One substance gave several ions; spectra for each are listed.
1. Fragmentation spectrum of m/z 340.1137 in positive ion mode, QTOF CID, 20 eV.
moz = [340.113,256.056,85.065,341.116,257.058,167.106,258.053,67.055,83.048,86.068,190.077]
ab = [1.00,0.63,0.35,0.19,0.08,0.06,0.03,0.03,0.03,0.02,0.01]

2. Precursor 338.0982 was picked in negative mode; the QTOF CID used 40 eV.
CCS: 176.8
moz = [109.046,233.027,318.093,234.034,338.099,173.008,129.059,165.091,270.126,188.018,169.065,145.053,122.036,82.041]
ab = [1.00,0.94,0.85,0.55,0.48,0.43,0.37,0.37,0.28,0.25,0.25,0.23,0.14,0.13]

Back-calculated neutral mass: 339.1064 from 340.1137 as [M+H]+, 339.1055 from 338.0982 as [M-H]-.
{"formula": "C15H18FN3O3S", "fragments": "from the [M+H]+ precursor, 256.056 C10H11FN3O2S+; 85.065 C5H9O+; 67.055 C5H7+", "smiles": "Cc1ccc(S(=O)(=O)Nc2ccnn2C2CCCOC2)c(F)c1"}
